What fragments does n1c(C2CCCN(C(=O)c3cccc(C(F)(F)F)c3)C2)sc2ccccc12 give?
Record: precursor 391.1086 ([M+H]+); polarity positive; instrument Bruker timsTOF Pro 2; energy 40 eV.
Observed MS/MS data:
peak_list <- data.frame(mz = c(145.0266, 173.0216, 176.0531, 187.0455, 202.0690, 204.0664, 391.1094),
  y = c(4, 36, 3, 12, 100, 6, 2),
  annotation = c("C7H4F3+", "C8H4F3O+", "C10H10NS+", NA, "C12H12NS+", NA, "C20H18F3N2OS+"))
CCS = 186.0
